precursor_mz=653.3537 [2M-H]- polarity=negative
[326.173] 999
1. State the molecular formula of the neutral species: C16H21N7O
2. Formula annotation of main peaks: 326.173 C16H20N7O-
3. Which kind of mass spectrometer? Bruker timsTOF Pro 2
4. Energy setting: 20 eV
5. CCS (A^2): 256.4
